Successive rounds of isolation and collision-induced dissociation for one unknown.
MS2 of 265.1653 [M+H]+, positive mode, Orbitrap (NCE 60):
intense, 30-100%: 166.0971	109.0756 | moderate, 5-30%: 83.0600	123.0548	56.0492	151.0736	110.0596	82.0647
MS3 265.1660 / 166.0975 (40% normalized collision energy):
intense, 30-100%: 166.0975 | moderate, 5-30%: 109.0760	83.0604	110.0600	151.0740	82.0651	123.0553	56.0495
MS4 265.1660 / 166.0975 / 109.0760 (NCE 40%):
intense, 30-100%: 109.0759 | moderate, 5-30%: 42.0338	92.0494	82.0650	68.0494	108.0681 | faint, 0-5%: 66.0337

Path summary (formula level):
C13H21N4O2+, minus C5H9NO gives C8H12N3O+, minus C2H3NO gives C6H9N2+
Formula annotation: C13H20N4O2. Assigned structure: CCCC1C(=O)NCCN1c1nc(C)cc(OC)n1.
